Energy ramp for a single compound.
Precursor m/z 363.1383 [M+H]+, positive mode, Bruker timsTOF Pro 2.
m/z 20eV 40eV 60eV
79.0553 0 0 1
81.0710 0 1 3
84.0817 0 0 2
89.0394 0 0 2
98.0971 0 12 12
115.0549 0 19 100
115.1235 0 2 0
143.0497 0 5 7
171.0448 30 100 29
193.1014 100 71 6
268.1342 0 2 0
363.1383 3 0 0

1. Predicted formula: C18H22N2O4S
2. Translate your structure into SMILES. CS(=O)(=O)NCC1CCCCN1C(=O)c1cc2ccccc2cc1O
